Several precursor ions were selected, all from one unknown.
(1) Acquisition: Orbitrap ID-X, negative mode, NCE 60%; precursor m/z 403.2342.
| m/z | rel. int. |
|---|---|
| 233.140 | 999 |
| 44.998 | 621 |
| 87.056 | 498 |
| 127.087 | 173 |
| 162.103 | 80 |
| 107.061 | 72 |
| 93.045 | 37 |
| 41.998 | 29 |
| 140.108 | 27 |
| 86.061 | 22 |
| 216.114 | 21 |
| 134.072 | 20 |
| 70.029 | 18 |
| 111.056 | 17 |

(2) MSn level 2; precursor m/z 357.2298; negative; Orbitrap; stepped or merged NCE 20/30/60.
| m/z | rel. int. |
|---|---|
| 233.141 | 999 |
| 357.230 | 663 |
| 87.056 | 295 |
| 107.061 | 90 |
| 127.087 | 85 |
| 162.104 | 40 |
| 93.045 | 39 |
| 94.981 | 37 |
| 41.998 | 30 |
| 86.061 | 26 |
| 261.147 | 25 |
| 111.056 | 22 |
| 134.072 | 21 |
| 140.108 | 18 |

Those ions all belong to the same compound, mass 358.2360 from 403.2342 as [M+HCOO]-; 358.2371 from 357.2298 as [M-H]-.
{"formula": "C20H30N4O2", "fragments": "from the [M+HCOO]- precursor, 233.140 C12H17N4O-, 162.103 C9H12N3-, 127.087 C6H11N2O-, 107.061 C6H7N2-, 87.056 C3H7N2O-", "smiles": "CC(NC(=O)CC1CCCCC1)C(=O)NC1CCN(c2ccccn2)C1"}
